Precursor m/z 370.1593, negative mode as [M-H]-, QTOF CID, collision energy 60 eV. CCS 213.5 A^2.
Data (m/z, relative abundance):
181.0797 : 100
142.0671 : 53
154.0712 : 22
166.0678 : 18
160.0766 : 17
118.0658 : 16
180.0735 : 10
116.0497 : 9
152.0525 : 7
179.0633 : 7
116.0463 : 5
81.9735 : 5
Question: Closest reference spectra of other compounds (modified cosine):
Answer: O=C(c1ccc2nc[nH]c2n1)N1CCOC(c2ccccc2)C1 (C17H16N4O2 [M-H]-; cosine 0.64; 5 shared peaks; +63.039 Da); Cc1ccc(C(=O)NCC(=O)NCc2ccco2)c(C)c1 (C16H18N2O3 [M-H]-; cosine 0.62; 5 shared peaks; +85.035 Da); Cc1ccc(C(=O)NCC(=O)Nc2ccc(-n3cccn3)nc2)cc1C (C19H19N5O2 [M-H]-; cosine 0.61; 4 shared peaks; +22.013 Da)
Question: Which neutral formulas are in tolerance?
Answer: C20H25N3O2S (-0.5 ppm), C12H27ClFN7OS (-1.2 ppm), C12H29N5O4S2 (+1.3 ppm); 68 CHNOPSFCl formulas within 10 ppm
Question: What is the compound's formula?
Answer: C20H25N3O2S
Question: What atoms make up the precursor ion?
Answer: C20H24N3O2S-
Question: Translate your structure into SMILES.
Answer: CC1(C)CCc2nc(NC(=O)N3CC(O)CC3c3ccccc3)sc2C1
